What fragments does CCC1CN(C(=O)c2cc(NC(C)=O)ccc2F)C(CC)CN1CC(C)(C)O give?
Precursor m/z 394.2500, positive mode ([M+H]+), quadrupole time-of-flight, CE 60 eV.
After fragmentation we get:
83.0296: 9%
110.0409: 25% (C6H5FN+)
111.0251: 14%
124.0567: 3% (C7H7FN+)
138.0359: 12% (C7H5FNO+)
139.0200: 7%
152.0516: 14% (C8H7FNO+)
180.0465: 100% (C9H7FNO2+)
CCS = 191.3
